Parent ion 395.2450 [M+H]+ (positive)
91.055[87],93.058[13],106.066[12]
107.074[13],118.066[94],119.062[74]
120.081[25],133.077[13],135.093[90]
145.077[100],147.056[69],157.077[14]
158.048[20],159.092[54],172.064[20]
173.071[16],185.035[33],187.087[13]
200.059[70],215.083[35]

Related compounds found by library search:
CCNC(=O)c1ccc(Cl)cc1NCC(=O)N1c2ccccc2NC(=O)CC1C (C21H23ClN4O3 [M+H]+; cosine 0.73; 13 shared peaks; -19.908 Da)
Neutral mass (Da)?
394.2369
Composition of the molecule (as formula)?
C23H30N4O2
What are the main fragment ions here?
145.077 C9H9N2+, 135.093 C8H11N2+, 119.062 C7H7N2+, 118.066 C8H8N+, 91.055 C7H7+
Which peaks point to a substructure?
91.055 = benzyl/tropylium
Please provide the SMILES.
CCN(CC)Cc1ccccc1NCC(=O)N1c2ccccc2NC(=O)CC1C
Compound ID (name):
5-[2-({2-[(diethylamino)methyl]phenyl}amino)acetyl]-4-methyl-2,3,4,5-tetrahydro-1H-1,5-benzodiazepin-2-one
MS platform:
Bruker timsTOF Pro 2
Which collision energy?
60 eV
CCS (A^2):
189.0
